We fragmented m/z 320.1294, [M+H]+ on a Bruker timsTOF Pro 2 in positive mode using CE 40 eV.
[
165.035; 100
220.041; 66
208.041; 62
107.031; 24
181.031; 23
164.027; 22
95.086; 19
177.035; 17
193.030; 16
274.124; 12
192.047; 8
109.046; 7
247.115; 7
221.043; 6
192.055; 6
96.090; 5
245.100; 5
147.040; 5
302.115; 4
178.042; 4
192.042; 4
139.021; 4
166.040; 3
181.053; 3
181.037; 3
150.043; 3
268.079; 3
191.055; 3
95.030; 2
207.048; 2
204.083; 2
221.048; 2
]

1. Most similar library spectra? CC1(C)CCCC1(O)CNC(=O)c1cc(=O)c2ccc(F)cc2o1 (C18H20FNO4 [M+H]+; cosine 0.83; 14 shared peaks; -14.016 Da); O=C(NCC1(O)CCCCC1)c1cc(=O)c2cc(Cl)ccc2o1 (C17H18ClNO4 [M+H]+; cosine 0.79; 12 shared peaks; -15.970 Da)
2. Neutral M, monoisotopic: 319.1220
3. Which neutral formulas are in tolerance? C17H18FNO4 (+0.4 ppm), C10H18FN7O2S (-1.7 ppm), C10H15F2N7O3 (+5.3 ppm), C15H15F2N5O (-7.3 ppm), C10H21N7OS2 (-8.7 ppm); 45 CHNOPSFCl formulas within 10 ppm
4. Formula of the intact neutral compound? C17H18FNO4
5. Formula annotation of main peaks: 220.041 C11H7FNO3+; 208.041 C10H7FNO3+; 165.035 C9H6FO2+; 164.027 C9H5FO2+; 95.086 C7H11+
6. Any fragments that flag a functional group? 109.046 = fluorobenzyl
7. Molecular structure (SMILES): CC1CCCC1(O)CNC(=O)c1cc(=O)c2ccc(F)cc2o1
